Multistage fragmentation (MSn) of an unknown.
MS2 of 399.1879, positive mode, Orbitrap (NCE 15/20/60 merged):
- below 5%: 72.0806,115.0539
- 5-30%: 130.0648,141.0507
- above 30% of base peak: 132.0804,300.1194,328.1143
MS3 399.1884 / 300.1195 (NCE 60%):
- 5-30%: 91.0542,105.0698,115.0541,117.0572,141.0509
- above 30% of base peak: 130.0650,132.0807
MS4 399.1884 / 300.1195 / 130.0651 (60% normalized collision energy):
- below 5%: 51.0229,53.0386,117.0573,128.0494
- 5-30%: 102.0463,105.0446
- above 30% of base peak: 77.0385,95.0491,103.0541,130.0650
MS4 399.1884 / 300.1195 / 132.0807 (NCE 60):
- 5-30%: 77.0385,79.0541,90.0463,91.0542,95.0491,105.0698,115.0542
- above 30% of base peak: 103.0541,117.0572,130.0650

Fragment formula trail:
C23H25F2N2O2+, minus C5H9NO gives C18H16F2NO+, minus C9H8F2O gives C9H8N+
C23H25F2N2O2+, minus C5H9NO gives C18H16F2NO+, minus C9H6F2O gives C9H10N+
Adduct	[M+H]+
Formula	C23H24F2N2O2
Smiles	C1CCN(C(=O)C2Cc3ccccc3CN2C(=O)Cc2ccc(C(F)F)cc2)C1
